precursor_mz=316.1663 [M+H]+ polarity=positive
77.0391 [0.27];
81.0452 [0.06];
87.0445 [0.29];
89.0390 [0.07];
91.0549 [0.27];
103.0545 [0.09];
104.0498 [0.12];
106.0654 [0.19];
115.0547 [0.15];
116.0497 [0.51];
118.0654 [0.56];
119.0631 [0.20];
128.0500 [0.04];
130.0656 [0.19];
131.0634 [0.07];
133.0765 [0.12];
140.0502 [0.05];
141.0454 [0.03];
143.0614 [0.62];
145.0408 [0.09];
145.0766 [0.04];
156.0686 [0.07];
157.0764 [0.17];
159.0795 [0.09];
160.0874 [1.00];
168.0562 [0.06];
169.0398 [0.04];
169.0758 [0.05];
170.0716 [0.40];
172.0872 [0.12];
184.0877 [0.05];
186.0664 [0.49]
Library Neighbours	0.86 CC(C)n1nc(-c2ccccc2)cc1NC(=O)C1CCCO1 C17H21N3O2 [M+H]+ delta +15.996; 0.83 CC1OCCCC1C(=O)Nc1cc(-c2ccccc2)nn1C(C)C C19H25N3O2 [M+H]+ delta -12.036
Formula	C17H21N3O3
Precursor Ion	C17H22N3O3+
Diagnostic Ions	77.0391 = phenyl
Smiles	CC(C)n1nc(-c2ccccc2)cc1NC(=O)C1COCCO1
Instrument	Bruker timsTOF Pro 2
Collision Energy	60 eV
Ccs	180.3
